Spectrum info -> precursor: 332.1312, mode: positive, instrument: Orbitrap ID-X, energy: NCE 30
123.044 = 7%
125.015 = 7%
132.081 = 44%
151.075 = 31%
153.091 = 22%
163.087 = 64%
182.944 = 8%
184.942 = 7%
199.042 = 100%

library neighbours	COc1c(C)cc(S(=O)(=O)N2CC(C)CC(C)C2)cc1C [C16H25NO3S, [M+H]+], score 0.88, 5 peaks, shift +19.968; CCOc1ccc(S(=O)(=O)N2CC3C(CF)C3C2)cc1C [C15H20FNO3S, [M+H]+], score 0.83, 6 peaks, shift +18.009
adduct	[M+H]+
formula	C18H21NO3S
smiles	CCOc1ccc(S(=O)(=O)N2CCc3ccccc3C2)cc1C
